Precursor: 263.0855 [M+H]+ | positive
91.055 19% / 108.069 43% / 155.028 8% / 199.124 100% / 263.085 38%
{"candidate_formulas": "C8H17F3N2S2 (-1.2 ppm), C13H14N2O2S (+2.4 ppm), C8H9F3N6O (-2.9 ppm), C15H15ClO2 (+8.3 ppm), C15H12F2O2 (-8.8 ppm); 33 CHNOPSFCl formulas within 10 ppm", "formula": "C13H14N2O2S", "smiles": "Cc1ccncc1NS(=O)(=O)Cc1ccccc1", "name": "N-(4-methylpyridin-3-yl)-1-phenylmethanesulfonamide", "instrument": "Bruker timsTOF Pro 2", "collision_energy": "20 eV", "ccs": "155.9"}
